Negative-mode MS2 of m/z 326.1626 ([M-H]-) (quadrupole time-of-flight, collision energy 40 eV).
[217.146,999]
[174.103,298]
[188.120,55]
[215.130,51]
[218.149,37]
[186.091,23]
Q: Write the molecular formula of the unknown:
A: C17H21N5O2
Q: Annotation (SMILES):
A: c1(C)ocnc1C(=O)N1CC(c2nc(C3CC3)n[nH]2)C(C2CC2)C1
